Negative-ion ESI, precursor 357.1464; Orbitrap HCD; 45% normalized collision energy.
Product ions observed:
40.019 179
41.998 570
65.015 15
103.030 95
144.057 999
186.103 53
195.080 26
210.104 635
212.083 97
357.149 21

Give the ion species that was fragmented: [M-H]-
What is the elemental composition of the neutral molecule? C20H18N6O
Please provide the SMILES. Cc1ncn(-c2ccc(NC(=O)c3cc(-c4ccccn4)n[nH]3)cc2)c1C
